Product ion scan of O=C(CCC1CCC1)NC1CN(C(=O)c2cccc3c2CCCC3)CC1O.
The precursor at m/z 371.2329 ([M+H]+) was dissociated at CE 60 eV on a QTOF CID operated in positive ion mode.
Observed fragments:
dominant (over 30%):
131.086 [C10H11+]; 91.055 [C7H7+]
intermediate (5 to 30%):
159.081 [C11H11O+]; 116.063 [C9H8+]; 129.071 [C10H9+]; 115.055 [C9H7+]
minor (up to 5%):
103.055 [C8H7+]; 128.062 [C10H8+]
